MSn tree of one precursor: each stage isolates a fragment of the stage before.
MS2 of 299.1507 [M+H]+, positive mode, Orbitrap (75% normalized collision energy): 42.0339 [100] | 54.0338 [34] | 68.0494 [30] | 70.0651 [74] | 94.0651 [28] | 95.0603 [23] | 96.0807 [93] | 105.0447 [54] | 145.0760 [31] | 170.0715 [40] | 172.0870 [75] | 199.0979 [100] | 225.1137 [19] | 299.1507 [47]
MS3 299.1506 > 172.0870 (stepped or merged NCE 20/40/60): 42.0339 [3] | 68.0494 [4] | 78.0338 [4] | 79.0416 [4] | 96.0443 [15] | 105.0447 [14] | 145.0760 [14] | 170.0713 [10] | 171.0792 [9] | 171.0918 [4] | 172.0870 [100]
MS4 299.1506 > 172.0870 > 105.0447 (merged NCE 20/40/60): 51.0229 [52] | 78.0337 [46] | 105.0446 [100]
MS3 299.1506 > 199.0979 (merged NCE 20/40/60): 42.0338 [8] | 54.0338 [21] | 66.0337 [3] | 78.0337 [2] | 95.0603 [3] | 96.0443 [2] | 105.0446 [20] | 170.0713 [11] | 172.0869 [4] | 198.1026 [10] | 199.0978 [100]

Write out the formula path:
C16H19N4O2+ -(C6H9NO2)-> C10H10N3+ -(C4H5N)-> C6H5N2+
C16H19N4O2+ -(C5H8O2)-> C11H11N4+
1. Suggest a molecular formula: C16H18N4O2
2. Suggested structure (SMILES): Cc1cc(N2CC3COCC(C2)O3)nc(-c2cccnc2)n1
